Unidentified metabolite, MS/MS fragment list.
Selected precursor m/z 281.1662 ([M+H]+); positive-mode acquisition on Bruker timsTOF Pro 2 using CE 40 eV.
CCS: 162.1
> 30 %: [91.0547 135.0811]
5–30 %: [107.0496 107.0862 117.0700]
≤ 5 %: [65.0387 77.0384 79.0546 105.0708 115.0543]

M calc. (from [M+H]+): 281.1662 - 1.0073 = 280.1589 Da
13 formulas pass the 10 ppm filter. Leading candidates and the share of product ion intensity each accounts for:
C15H21FN2O2 +0.8 ppm, 100%
C16H25O2P -1.0 ppm, 100%
C18H20N2O +4.9 ppm, 100%
C15H24N2OS -7.2 ppm, 100%
C15H21FN2O2 and C16H25O2P tie on the fragments. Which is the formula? C15H21FN2O2 (+0.8 ppm, RDBE 6).
My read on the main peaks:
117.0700 C9H9+, loss of C6H13FN2O2
115.0543 C9H7+, loss of C6H15FN2O2
107.0496 C7H7O+, loss of C8H15FN2O
91.0547 C7H7+, loss of C8H15FN2O2; benzyl/tropylium
79.0546 C6H7+, loss of C9H15FN2O2
77.0384 C6H5+, loss of C9H17FN2O2; phenyl
Matched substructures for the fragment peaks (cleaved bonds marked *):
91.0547 *Cc1ccccc1*
79.0546 *c1ccccc1*
77.0384 *c1ccccc1*
The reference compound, c1(OCC)ccccc1CN(C)C(=O)C1(F)CCNC1, has the formula C15H21FN2O2.
